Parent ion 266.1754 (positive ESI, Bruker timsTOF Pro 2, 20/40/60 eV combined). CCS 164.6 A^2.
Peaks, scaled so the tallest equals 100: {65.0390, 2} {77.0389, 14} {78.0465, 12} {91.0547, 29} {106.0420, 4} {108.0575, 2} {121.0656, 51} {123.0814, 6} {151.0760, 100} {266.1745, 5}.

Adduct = [M+H]+
Precursor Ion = C15H24NO3+
Fragments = 151.0760 C9H11O2+; 121.0656 C8H9O+; 91.0547 C7H7+; 78.0465 C6H6+; 77.0389 C6H5+
Diagnostic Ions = 91.0547 = benzyl/tropylium; 77.0389 = phenyl
Formula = C15H23NO3
Smiles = COc1ccc(OC)c(CNC2CCC(O)CC2)c1
